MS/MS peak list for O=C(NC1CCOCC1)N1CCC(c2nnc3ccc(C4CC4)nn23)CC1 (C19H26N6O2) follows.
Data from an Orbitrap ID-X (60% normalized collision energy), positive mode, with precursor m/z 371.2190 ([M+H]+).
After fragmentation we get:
ms2 <- data.frame(mz = c(270.1346, 244.1555, 230.1034, 227.1289, 187.0977, 174.1026, 161.0821, 82.0650),
  intensity = c(100.0, 16.6, 11.3, 41.7, 65.3, 11.7, 29.1, 20.3),
  annotation = c("C14H16N5O+", "C13H18N5+", "C11H12N5O+", "C13H15N4+", "C10H11N4+", NA, "C8H9N4+", "C5H8N+"))
